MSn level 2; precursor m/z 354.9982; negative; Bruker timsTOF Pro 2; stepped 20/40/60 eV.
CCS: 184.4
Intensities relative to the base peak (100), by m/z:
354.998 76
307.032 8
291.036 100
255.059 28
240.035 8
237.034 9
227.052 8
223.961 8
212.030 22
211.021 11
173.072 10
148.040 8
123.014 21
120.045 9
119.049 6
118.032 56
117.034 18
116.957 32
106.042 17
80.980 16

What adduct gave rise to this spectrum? [M-H]-. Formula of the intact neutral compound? C14H13ClN2O3S2. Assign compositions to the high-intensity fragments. 237.034 C10H9N2O3S-; 223.961 C6H7ClNO2S2-; 120.045 C7H6NO-; 117.034 C8H5O-; 116.957 C4H2ClS-; 80.980 C4HS-. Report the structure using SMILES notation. CC(NS(=O)(=O)Cc1noc2ccccc12)c1ccc(Cl)s1.
